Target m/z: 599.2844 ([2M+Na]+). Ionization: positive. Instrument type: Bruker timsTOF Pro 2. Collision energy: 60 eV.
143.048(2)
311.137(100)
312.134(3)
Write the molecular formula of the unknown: C16H20N2O3. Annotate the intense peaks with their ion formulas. 311.137 C16H20N2NaO3+. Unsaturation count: 8. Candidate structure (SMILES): NC(=O)C1CN(C(=O)c2ccc3c(c2)CCCC3)CCO1.
